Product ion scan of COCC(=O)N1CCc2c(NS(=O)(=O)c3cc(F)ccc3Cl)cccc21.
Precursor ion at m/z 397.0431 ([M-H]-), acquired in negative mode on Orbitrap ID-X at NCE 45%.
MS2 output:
61.9878   0.307; 128.9907   1.000; 144.9856   0.101; 192.9525   0.495; 203.0819   0.130; 204.0892   0.061; 205.0977   0.406; 225.0828   0.098; 397.0427   0.138
